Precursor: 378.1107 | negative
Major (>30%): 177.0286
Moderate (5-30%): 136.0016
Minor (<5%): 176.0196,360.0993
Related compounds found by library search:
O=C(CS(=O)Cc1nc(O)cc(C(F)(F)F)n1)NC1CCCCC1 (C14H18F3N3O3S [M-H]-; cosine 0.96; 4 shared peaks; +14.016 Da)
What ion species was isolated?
[M-H]-
Give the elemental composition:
C15H20F3N3O3S
Canonical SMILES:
CC1CCC(NC(=O)CS(=O)Cc2nc(O)cc(C(F)(F)F)n2)CC1
Which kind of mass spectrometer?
Bruker timsTOF Pro 2
Energy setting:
20/40/60 eV combined
Collision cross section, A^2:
183.2
